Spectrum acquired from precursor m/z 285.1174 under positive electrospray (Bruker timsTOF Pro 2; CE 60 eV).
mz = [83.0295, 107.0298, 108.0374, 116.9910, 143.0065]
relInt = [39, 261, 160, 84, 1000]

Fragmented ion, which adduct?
[M+H]+
Formula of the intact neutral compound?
C14H18ClFN2O
Q: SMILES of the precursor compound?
C(c1cc(F)ccc1Cl)N1CCCC(CC(N)=O)C1
